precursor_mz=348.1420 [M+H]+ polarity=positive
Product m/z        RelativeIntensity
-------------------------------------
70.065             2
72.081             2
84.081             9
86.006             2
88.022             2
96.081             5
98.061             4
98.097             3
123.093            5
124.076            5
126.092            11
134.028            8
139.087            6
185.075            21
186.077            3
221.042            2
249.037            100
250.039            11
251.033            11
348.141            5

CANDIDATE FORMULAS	C11H26FN3O4S2 (-0.4 ppm), C11H26NO9P (+0.6 ppm), C14H25N3O3S2 (+2.9 ppm), C17H16F3N5 (-3.0 ppm), C11H27ClN3O5P (-8.5 ppm); 67 CHNOPSFCl formulas within 10 ppm
FORMULA	C14H25N3O3S2
DIAGNOSTIC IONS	84.081 = tetrahydropyridinium (piperidine type), 70.065 = pyrrolinium (proline/pyrrolidine immonium)
RDBE	4
GROUPS	amide, sulfonamide, thioether, piperidine, pyrrolidine
SMILES	CC1CCCCN1S(=O)(=O)N1CSCC1C(=O)N1CCCC1
INSTRUMENT	Bruker timsTOF Pro 2
COLLISION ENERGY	20/40/60 eV combined
CCS	173.0
